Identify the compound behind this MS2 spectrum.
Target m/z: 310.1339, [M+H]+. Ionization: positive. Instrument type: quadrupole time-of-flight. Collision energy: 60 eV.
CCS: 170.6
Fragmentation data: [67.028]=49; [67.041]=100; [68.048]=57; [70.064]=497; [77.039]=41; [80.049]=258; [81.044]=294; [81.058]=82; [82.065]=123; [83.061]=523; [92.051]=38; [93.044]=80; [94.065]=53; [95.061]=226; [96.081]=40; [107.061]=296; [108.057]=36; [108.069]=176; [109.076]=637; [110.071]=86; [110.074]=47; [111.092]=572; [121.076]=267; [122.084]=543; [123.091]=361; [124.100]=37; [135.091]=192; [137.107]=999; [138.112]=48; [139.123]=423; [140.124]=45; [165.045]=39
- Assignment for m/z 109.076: C6H9N2+
- Formula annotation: C13H19N5O2S
- Functional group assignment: aniline nitrogen; sulfonamide; pyrazole; pyrimidine
- Connectivity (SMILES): n1c(C)ccnc1NS(=O)(=O)c1c(CC)nn(C)c1CC
